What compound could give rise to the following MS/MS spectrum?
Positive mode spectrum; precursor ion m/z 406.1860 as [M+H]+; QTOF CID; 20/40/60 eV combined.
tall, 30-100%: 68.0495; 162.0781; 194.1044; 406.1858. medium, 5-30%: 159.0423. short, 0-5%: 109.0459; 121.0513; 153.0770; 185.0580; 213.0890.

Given [M+H]+, one obtains M = 406.1860 - 1.0073 = 405.1787 Da.
Accurate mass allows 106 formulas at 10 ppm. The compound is C20H22F3N5O (+2.7 ppm, 11 rings plus double bonds).
Formulas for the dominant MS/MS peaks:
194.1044 C8H12N5O+, loss of C12H11F3
159.0423 C8H6F3+, loss of C12H17N5O
121.0513 C5H5N4+, loss of C15H18F3NO
68.0495 C4H6N+, loss of C16H17F3N4O
Explained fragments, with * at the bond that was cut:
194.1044 *N(C)c1cc(COC)nc2ncnn12
159.0423 *C(*)c1ccc(C(F)(F)F)cc1
121.0513 *c1cc(*)n2ncnc2n1
Correct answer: COCc1cc(N(C)C2CCCC2c2ccc(C(F)(F)F)cc2)n2ncnc2n1 with formula C20H22F3N5O
